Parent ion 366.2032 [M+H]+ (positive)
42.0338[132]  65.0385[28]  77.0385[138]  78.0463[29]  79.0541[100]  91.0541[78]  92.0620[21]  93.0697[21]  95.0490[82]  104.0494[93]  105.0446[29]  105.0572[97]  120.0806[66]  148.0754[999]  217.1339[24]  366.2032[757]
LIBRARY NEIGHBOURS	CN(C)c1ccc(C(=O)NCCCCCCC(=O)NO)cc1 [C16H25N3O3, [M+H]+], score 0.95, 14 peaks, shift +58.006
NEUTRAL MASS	365.1964
FORMULA	C19H23N7O
DIAGNOSTIC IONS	77.0385 = phenyl
SMILES	Cc1cc(N2CCN(C(=O)c3ccc(N(C)C)cc3)CC2)nc2nncn12
NAME	N,N-DIMETHYL-4-(4-{5-METHYL-[1,2,4]TRIAZOLO[4,3-A]PYRIMIDIN-7-YL}PIPERAZINE-1-CARBONYL)ANILINE
INSTRUMENT	Orbitrap ID-X, MSn scans merged into one pseudo-MS2
COLLISION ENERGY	merged NCE 15/20/30/40/60
